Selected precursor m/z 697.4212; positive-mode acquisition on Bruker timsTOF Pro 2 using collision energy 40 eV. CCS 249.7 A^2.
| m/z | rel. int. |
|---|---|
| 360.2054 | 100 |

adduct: [2M+Na]+
neutral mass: 337.2154
formula: C21H27N3O
